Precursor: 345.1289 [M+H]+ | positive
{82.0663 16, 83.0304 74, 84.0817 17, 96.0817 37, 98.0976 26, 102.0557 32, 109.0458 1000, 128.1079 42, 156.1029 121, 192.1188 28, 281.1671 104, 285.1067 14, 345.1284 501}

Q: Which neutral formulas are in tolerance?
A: C16H17FN6S (-0.9 ppm), C15H21FN2O4S (+3.0 ppm), C18H18ClFN4 (+3.5 ppm); 82 CHNOPSFCl formulas within 10 ppm
Q: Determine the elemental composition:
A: C15H21FN2O4S
Q: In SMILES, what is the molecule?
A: COCC(=O)N1CCC(NS(=O)(=O)Cc2cccc(F)c2)CC1
Q: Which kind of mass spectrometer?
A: Bruker timsTOF Pro 2
Q: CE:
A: stepped 20/40/60 eV
Q: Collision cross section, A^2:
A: 175.5
